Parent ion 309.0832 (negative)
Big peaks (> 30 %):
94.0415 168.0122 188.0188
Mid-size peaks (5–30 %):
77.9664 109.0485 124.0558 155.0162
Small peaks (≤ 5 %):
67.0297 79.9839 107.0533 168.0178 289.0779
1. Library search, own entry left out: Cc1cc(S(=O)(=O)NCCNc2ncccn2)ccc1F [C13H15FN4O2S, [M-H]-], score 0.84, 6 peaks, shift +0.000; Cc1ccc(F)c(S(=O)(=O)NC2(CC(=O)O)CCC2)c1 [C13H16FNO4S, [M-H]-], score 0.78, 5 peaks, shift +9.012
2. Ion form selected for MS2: [M-H]-
3. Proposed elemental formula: C13H15FN4O2S
4. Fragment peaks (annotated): 188.0188 C7H7FNO2S-; 168.0122 C7H6NO2S-; 94.0415 C4H4N3-
5. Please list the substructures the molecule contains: sulfonamide; benzene ring; pyrimidine; aryl fluoride
6. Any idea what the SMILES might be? Cc1ccc(F)c(S(=O)(=O)NCCNc2ncccn2)c1
7. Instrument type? Bruker timsTOF Pro 2
8. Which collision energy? 40 eV
9. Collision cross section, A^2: 172.7
